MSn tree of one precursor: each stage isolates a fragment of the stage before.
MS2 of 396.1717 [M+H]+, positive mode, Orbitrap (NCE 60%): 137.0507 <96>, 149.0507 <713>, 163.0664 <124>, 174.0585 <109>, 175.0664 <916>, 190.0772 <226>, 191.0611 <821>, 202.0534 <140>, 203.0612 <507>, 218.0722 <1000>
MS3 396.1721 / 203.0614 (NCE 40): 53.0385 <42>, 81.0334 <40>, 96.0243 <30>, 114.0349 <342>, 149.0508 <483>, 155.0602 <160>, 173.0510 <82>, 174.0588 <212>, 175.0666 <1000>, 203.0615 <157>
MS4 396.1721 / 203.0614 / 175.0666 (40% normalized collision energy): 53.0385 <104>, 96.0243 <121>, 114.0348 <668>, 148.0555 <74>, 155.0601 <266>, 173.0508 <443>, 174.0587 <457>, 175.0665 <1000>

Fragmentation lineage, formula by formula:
C22H23FN3O3+, minus C11H15NO2 gives C11H8FN2O+, minus CO gives C10H8FN2+
1. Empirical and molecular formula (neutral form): C22H22FN3O3
2. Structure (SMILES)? c1c(F)ccc2nc3c(c(=O)n12)CN(C(=O)COc1ccc(C(C)C)cc1)CC3
